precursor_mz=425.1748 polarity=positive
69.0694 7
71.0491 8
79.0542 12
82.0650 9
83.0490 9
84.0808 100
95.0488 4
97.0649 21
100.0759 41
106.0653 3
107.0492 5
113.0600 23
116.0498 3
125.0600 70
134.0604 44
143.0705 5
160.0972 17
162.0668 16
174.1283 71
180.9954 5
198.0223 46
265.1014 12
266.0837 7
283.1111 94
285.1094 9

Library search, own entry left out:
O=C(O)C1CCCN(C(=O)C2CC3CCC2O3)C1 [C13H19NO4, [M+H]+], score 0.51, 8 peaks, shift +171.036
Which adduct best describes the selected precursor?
[M+H]+
Calculate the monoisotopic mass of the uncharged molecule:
424.1668
Possible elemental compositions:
C20H28N2O6S (+1.7 ppm), C18H26Cl2N8 (+4.2 ppm), C16H28N2O11 (-4.2 ppm); 177 CHNOPSFCl formulas within 10 ppm
So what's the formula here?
C20H28N2O6S
The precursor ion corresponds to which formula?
C20H29N2O6S+
Can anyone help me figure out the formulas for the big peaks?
283.1111 C13H19N2O3S+; 198.0223 C8H8NO3S+; 174.1283 C12H16N+; 125.0600 C7H9O2+; 84.0808 C5H10N+
Assigned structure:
O=C(O)CC1(NC(=O)Cc2ccc(S(=O)(=O)N3CCCCC3)cc2)CCOCC1
What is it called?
2-(4-{2-[4-(piperidine-1-sulfonyl)phenyl]acetamido}oxan-4-yl)acetic acid
Which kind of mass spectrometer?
Bruker timsTOF Pro 2
CE:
40 eV
Collision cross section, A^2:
194.8
